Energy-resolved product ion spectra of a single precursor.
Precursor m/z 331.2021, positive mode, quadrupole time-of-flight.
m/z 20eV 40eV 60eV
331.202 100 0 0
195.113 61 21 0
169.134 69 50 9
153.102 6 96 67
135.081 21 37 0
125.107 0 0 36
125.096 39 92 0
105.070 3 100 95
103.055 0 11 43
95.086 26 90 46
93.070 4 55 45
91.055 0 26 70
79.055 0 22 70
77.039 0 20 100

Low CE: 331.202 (C19H27N2O3+) most intense. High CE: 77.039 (C6H5+) most intense.
1. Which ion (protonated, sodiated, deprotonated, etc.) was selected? [M+H]+
2. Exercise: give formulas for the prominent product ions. 195.113 C10H15N2O2+, 169.134 C9H17N2O+, 153.102 C8H13N2O+, 135.081 C9H11O+, 125.107 C7H13N2+, 125.096 C8H13O+, 105.070 C8H9+, 103.055 C8H7+
3. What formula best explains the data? C19H26N2O3
4. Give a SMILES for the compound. COCC1(c2noc(COc3cc(C)cc(C)c3)n2)CCCCC1
